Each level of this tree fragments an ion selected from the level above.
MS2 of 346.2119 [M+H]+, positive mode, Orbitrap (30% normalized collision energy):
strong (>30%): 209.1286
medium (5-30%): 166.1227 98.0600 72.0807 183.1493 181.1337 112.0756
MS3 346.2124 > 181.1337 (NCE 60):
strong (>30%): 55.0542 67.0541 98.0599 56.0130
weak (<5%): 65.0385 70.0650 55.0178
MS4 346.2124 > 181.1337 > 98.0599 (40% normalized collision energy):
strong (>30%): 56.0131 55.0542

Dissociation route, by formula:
C19H28N3O3+ -(C9H11NO2)-> C10H17N2O+ -(C5H9N)-> C5H8NO+
What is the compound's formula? C19H27N3O3. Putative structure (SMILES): O=C(NCCc1cccc(O)c1)N1CCC(C(=O)N2CCCC2)CC1.
